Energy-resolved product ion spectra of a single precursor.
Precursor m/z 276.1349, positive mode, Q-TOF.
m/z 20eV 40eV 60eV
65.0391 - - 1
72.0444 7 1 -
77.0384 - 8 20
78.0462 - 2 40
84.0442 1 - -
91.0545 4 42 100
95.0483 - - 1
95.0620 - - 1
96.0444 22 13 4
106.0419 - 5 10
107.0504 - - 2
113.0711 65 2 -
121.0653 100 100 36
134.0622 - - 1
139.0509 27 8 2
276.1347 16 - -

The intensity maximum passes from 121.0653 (C8H9O+) at low energy to 91.0545 (C7H7+) at high energy.
{"adduct": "[M+H]+", "formula": "C14H17N3O3", "smiles": "COc1cccc(CNC(=O)NCc2cc(C)no2)c1"}
